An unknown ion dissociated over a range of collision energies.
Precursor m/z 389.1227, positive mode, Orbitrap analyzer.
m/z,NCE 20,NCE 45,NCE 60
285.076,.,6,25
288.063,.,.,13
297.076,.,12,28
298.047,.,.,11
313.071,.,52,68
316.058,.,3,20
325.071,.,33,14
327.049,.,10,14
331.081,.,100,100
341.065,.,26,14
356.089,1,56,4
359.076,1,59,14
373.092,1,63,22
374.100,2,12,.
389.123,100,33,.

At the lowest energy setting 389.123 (C20H21O8+) is the base peak; at the highest, 331.081 (C17H15O7+) is.
Q: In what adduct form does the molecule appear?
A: [M+H]+
Q: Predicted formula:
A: C20H20O8
Q: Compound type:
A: Flavonoids
Q: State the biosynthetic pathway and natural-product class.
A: Shikimates and Phenylpropanoids > Flavonoids
Q: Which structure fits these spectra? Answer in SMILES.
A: COc1ccc(-c2oc3cc(OC)c(OC)c(O)c3c(=O)c2OC)cc1OC
Q: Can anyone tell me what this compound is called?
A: Artemetin
Q: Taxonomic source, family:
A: Asteraceae
